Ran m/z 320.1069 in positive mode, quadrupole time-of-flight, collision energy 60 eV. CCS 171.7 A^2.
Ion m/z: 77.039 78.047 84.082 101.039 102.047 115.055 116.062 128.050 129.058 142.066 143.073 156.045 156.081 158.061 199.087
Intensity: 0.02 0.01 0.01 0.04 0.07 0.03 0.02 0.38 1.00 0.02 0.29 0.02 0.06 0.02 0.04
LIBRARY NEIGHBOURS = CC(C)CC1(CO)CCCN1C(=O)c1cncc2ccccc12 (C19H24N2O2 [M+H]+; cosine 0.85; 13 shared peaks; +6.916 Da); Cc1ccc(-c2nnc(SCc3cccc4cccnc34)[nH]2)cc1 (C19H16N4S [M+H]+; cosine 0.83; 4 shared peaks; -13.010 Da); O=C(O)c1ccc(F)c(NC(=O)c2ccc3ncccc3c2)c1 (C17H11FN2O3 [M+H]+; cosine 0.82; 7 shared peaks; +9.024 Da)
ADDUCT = [M+H]+
CANDIDATE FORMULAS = C9H23Cl2N5OS (-1.3 ppm), C15H17N3O3S (+1.8 ppm), C13H19FNO5P (+3.6 ppm), C9H18N7O2PS (+5.0 ppm); 60 CHNOPSFCl formulas within 10 ppm
FORMULA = C15H17N3O3S
FRAGMENTS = 199.087 C12H11N2O+; 129.058 C9H7N+; 128.050 C9H6N+
DIAGNOSTIC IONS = 77.039 = phenyl
RDBE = 9
NAME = [1-(isoquinoline-4-carbonyl)pyrrolidin-3-yl]methanesulfonamide
SMILES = NS(=O)(=O)CC1CCN(C(=O)c2cncc3ccccc23)C1
